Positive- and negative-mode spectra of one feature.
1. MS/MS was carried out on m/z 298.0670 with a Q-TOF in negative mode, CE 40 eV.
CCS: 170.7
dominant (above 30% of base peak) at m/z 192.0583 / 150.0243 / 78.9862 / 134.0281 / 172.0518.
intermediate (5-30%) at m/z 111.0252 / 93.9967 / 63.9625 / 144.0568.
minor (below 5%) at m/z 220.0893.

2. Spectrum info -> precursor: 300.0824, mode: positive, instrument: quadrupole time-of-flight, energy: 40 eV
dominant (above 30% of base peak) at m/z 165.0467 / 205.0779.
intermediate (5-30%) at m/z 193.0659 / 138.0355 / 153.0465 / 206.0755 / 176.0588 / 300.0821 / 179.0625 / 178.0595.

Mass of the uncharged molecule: 299.0743 from 298.0670 as [M-H]-; 299.0751 from 300.0824 as [M+H]+.
Best-fit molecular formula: C12H14FN3O3S. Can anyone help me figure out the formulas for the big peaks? from the [M+H]+ precursor, 205.0779 C11H10FN2O+; 179.0625 C9H8FN2O+; 165.0467 C8H6FN2O+; 153.0465 C7H6FN2O+; 138.0355 C7H5FNO+. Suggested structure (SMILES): CS(=O)(=O)NC1CCN(c2nc3c(F)cccc3o2)C1.
